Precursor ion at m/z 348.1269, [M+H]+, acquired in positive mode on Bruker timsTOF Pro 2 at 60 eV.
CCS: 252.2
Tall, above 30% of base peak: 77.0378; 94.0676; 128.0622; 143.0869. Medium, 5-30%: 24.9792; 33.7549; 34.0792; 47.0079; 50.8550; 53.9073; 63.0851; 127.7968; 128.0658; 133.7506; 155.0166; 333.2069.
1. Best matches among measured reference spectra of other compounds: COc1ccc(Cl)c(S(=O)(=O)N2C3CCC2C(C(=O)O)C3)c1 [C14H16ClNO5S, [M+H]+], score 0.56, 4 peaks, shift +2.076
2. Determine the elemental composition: C18H21NO4S
3. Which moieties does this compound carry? carboxylic acid, aniline nitrogen, sulfonamide, benzene ring
4. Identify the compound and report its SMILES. CC(C)c1ccc(N(C)S(=O)(=O)c2cccc(CC(=O)O)c2)cc1
